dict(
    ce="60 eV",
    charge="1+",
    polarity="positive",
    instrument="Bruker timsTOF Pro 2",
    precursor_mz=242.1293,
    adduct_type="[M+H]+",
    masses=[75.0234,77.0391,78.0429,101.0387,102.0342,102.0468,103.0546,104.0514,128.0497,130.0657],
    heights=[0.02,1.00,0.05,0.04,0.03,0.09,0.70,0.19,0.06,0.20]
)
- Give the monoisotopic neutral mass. 241.1215
- Fragment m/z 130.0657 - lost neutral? C5H8N2O
- Determine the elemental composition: C14H15N3O
- How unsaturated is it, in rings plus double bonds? 9
- Compound: 2-methyl-4-({[(5-methyl-1,2-oxazol-3-yl)methyl]amino}methyl)benzonitrile
- Enter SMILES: Cc1cc(CNCc2ccc(C#N)c(C)c2)no1
